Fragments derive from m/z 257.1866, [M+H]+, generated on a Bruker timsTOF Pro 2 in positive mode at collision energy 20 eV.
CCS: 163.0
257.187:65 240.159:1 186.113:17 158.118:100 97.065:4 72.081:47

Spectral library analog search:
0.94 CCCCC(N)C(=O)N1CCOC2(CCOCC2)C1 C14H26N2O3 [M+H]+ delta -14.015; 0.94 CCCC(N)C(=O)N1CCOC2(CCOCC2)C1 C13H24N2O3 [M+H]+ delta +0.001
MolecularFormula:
C13H24N2O3
Key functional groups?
amide, primary amine, morpholine
Suggested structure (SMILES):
C1COCCC12CN(C(=O)C(N)C(C)C)CCO2
